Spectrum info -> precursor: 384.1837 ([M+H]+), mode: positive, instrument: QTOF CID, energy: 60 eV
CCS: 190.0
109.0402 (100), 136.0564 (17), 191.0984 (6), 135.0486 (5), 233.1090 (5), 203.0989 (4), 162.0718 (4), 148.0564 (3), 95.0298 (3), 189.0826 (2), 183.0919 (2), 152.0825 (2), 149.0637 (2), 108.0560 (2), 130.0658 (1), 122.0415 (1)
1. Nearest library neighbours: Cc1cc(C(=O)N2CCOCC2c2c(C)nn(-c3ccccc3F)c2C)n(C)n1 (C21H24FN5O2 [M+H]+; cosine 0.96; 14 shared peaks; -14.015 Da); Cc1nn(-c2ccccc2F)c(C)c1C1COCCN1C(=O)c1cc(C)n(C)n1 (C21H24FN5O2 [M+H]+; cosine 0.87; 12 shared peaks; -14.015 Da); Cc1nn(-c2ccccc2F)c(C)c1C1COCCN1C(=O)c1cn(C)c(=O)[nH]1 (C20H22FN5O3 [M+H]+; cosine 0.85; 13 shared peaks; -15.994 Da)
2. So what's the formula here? C20H22FN5O2
3. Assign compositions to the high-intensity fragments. 233.1090 C13H14FN2O+, 203.0989 C12H12FN2+, 191.0984 C11H12FN2+
4. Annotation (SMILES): Cc1nn(-c2ccccc2F)c(C)c1C1COCCN1C(=O)c1ccnn1C
